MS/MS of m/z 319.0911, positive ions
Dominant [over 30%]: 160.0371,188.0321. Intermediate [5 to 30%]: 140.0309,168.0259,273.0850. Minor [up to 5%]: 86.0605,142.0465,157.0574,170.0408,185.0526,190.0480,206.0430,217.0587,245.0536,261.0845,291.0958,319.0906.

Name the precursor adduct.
[M+H]+
Which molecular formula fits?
C13H13F3N2O4
What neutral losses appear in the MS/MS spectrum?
CO (carbon monoxide) to 291.0958; CH2O2 (formic acid (or H2O + CO)) to 273.0850
Name:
rac-(2R,3S)-3-[2-methyl-6-(trifluoromethyl)pyridine-3-amido]oxolane-2-carboxylic acid
Suggested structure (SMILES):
Cc1nc(C(F)(F)F)ccc1C(=O)NC1CCOC1C(=O)O
Instrument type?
Bruker timsTOF Pro 2
Which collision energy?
40 eV
